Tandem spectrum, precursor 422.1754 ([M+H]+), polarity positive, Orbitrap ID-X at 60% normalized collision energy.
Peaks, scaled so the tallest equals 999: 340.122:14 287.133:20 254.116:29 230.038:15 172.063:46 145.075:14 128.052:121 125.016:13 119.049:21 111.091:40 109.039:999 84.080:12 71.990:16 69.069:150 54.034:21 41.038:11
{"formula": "C21H23N7OS", "smiles": "Cc1cccc(-c2nc3sc(N4CCCCC4)nn3c2NC(=O)c2ccnn2C)c1"}
